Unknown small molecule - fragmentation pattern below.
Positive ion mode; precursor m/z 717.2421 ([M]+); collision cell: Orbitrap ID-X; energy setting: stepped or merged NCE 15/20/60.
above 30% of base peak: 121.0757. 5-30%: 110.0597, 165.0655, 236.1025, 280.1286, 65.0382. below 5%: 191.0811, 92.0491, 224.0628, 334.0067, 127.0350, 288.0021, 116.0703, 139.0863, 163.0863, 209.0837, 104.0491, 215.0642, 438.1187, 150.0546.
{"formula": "C35H35F2N8O5S+", "smiles": "CNCC(=O)OCc1cccnc1N(C)C(=O)OC(C)[n+]1cnn(CC(O)(c2cc(F)ccc2F)C(C)c2nc(-c3ccc(C#N)cc3)cs2)c1", "name": "Isavuconazonium"}
